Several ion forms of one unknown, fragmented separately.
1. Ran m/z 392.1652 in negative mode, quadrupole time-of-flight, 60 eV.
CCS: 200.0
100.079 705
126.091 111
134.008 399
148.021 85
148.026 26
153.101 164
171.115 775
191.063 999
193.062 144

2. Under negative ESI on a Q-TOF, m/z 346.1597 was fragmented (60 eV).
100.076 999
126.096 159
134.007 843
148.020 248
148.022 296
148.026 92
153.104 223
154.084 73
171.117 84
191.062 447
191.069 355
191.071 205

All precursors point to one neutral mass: 347.1670 from 392.1652 as [M+HCOO]-, 347.1670 from 346.1597 as [M-H]-.
formula	C18H25N3O2S
fragments	from the [M-H]- precursor, 153.104 C8H13N2O-, 148.022 C8H6NS-, 134.007 C7H4NS-, 100.076 C5H10NO-
smiles	CC(NC(=O)C(C)(C)C)C(=O)NCCCc1nc2ccccc2s1
